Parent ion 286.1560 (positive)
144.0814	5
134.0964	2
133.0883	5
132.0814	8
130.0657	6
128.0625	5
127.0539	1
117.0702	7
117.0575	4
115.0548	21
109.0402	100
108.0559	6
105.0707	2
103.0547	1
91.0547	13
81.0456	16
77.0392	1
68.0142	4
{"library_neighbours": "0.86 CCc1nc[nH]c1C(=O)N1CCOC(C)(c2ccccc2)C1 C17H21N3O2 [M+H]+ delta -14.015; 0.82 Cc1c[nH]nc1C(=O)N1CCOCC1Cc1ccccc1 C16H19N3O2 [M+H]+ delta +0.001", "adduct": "[M+H]+", "formula": "C16H19N3O2", "precursor_ion": "C16H20N3O2+", "smiles": "Cc1[nH]cnc1C(=O)N1CCOC(C)(c2ccccc2)C1", "instrument": "Bruker timsTOF Pro 2", "collision_energy": "60 eV", "ccs": "165.3"}
